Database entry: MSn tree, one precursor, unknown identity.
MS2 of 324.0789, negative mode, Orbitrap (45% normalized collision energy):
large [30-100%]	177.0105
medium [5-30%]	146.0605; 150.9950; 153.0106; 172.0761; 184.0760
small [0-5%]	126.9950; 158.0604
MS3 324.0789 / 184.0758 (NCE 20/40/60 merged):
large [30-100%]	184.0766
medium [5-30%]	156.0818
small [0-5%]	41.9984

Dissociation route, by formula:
C19H15ClNO2-, minus C7H5ClO gives C12H10NO-
{"adduct": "[M-H]-", "formula": "C19H16ClNO2", "smiles": "Cc1cccc(C)c1NC(=O)C1=Cc2cc(Cl)ccc2OC=C1"}
